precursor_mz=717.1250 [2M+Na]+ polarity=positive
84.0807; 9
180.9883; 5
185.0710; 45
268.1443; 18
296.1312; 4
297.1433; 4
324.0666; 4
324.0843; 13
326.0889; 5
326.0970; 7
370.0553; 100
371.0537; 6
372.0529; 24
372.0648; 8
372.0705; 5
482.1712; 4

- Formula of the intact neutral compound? C16H14ClN3O4
- Structure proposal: Cc1noc(C2CC(O)CN2C(=O)c2cc3cc(Cl)ccc3o2)n1
- Instrument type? Bruker timsTOF Pro 2
- Collision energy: 60 eV
- Collision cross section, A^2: 252.0
